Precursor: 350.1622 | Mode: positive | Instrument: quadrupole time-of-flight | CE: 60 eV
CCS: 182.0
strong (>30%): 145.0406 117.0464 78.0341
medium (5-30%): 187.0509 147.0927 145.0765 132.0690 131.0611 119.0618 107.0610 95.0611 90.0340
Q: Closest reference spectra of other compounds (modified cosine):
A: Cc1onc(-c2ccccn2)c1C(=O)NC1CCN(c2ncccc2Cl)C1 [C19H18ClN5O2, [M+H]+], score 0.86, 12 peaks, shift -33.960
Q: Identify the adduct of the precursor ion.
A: [M+H]+
Q: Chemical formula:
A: C19H19N5O2
Q: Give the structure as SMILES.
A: Cc1onc(-c2ccccn2)c1C(=O)NC1CCN(c2ccccn2)C1
